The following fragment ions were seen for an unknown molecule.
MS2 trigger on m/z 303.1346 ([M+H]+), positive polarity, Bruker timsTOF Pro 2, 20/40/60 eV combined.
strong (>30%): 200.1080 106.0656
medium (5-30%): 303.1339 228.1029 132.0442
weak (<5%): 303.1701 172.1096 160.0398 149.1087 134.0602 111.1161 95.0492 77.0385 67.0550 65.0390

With [M+H]+ as the ion type, we get M = 303.1346 - 1.0073 = 302.1273.
40 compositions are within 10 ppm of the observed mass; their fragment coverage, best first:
C16H18N2O4 +2.2 ppm, 100%
C14H15FN6O -6.0 ppm, 99%
C9H18N8O2S -0.1 ppm, 98%
C10H19N6O3P +5.6 ppm, 98%
Record: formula C16H18N2O4; mass accuracy +2.2 ppm; RDBE 9; chosen by fragment support.
Breaking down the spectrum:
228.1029 C14H14NO2+, loss of glycine (C2H5NO2)
200.1080 C13H14NO+, loss of C3H5NO3
160.0398 C9H6NO2+, loss of C7H13NO2
132.0442 C8H6NO+, loss of C8H13NO3
106.0656 C7H8N+, loss of C9H11NO4
77.0385 C6H5+, loss of C10H14N2O4; phenyl
67.0550 C5H7+, loss of C11H12N2O4
Substructure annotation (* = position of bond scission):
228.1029 *C(=O)Cc1ccc(NC(=O)C2CC=CC2)cc1
200.1080 *Cc1ccc(NC(=O)C2CC=CC2)cc1
160.0398 *C(=O)Cc1ccc(NC(*)=O)cc1
106.0656 *Cc1ccc(N*)cc1
Confirmed: C(=O)(Cc1ccc(NC(=O)C2CC=CC2)cc1)NCC(=O)O (C16H18N2O4).
